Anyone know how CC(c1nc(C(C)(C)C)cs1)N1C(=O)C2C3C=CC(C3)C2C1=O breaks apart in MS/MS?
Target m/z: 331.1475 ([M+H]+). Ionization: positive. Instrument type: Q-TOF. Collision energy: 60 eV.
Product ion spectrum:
- High: 168.0848 153.0614 152.0536
- Mid: 138.0380 112.0222 124.0397
- Low: 142.0694
CCS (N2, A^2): 175.4
